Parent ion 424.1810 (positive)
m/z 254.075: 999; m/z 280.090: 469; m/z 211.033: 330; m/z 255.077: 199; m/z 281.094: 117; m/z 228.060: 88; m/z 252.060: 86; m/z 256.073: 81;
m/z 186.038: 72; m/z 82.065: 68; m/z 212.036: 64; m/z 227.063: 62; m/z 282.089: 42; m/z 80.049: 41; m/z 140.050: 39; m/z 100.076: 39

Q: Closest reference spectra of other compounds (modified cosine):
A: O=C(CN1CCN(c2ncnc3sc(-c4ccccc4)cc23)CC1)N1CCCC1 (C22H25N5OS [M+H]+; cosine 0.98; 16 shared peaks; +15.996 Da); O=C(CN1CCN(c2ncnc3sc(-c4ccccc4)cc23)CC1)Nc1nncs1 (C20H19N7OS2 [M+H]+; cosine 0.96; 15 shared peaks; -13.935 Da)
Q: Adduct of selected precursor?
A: [M+H]+
Q: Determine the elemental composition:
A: C22H25N5O2S
Q: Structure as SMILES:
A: c1cccc(-c2cc3c(N4CCN(CC(=O)N5CCOCC5)CC4)ncnc3s2)c1
Q: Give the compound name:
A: 1-(morpholin-4-yl)-2-(4-{6-phenylthieno[2,3-d]pyrimidin-4-yl}piperazin-1-yl)ethan-1-one
Q: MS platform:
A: Bruker timsTOF Pro 2
Q: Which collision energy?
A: 60 eV
Q: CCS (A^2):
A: 208.7
